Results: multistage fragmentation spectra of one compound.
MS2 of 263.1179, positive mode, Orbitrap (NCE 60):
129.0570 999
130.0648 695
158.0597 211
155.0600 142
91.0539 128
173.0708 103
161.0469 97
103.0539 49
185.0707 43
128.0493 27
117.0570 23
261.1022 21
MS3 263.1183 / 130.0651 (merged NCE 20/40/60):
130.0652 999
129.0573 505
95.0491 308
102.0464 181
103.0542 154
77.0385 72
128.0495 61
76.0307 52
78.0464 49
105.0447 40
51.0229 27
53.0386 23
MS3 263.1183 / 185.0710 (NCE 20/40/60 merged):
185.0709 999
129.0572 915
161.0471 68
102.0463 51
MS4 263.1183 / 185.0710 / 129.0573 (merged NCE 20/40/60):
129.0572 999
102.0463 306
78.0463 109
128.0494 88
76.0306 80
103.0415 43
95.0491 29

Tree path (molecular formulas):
C17H15N2O+, minus C8H7NO gives C9H8N+
C17H15N2O+, minus C6H6 gives C11H9N2O+, minus C2H2NO gives C9H7N+
Question: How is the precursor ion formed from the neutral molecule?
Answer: [M+H]+
Question: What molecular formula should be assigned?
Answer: C17H14N2O
Question: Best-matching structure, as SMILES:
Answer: O=C(NCc1ccccc1)c1ccc2ncccc2c1
Question: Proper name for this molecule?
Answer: N-benzylquinoline-6-carboxamide
